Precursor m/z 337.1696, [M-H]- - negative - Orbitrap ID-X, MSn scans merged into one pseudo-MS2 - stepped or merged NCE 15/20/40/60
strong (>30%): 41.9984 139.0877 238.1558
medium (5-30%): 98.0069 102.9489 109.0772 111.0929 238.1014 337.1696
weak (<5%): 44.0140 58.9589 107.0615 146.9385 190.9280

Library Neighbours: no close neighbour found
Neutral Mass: 338.1776
Formula: C16H26N4O2S
Fragments: 238.1558 C12H20N3O2-; 139.0877 C7H11N2O-; 41.9984 CNO-
Smiles: CC(C)(C)NC(=O)N1CCC(CNC(=O)Nc2cccs2)CC1
